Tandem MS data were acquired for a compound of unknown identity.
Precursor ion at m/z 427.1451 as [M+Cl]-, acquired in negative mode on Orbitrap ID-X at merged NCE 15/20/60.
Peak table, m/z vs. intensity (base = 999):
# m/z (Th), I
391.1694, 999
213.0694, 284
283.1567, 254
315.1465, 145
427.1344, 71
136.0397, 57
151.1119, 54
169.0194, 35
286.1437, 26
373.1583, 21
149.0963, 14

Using [M+Cl]-, the arithmetic 427.1451 - 34.9694 gives 392.1757 Da for M.
54 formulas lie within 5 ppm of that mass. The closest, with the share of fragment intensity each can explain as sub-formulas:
C14H29N6O3PS -0.6 ppm, 100%
C15H29ClN6O2S -1.1 ppm, 100%
C20H28N2O4S -3.3 ppm, 100%
Tied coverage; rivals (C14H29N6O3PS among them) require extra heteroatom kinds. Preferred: C20H28N2O4S, -3.3 ppm, RDBE 8.
With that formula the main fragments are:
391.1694 C20H27N2O4S-, loss of hydrogen chloride (ClH)
151.1119 C10H15O-, loss of C10H13ClN2O3S
Best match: Cc1ccc(S(=O)(=O)N(C)C)cc1NC(=O)C12CCC(C)(C(=O)C1)C2(C)C [C20H28N2O4S]
